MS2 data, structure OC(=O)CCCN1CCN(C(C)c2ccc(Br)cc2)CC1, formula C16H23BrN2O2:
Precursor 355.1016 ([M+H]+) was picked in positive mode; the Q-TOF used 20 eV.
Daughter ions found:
155.119 5
171.114 7
173.129 100
177.092 6
182.981 38
355.102 49
Collision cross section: 180.1
